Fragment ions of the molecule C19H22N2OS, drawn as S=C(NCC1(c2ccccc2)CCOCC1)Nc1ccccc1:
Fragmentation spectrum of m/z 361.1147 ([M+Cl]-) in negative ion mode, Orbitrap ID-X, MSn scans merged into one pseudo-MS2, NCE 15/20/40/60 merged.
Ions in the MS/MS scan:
TALL (over 30%):
92.0505 [C6H6N-] 325.1380 [C19H21N2OS-]
MEDIUM (5 to 30%):
232.0799 [C13H14NOS-] 361.1145
